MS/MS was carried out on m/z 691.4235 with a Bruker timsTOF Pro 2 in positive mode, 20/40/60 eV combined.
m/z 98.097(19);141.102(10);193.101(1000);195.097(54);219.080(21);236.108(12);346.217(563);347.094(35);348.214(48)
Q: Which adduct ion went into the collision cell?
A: [2M+H]+
Q: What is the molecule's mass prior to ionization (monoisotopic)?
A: 345.2086
Q: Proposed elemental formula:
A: C16H31N3O3S
Q: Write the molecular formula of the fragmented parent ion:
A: C32H63N6O6S2+
Q: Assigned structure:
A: CS(=O)(=O)NCC1CCCCN1C(=O)NC1CCCCCCC1
